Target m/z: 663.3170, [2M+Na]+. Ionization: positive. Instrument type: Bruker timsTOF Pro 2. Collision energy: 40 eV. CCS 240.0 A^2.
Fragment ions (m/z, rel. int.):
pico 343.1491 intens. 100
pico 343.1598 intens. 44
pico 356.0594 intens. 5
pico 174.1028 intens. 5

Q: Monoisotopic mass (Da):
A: 320.1637
Q: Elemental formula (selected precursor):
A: C38H40N8NaO2+
Q: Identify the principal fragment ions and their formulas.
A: 174.1028 C10H12N3+
Q: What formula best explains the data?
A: C19H20N4O
Q: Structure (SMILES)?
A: O=C(Cc1cccc2cccnc12)N1CCCC1Cn1cccn1
